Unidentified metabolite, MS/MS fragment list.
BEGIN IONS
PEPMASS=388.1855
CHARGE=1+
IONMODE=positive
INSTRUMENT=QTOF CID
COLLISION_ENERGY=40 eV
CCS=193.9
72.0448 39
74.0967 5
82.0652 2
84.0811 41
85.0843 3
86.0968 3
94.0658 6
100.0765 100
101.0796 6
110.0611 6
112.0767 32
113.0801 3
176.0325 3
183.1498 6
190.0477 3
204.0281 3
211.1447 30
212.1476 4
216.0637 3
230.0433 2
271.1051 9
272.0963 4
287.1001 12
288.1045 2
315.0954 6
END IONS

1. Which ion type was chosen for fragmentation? [M+H]+
2. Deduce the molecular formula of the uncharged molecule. C18H24F3N3O3
3. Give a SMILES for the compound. CCN(CC)C(=O)N1CCCC(C(=O)Nc2ccc(OC(F)(F)F)cc2)C1
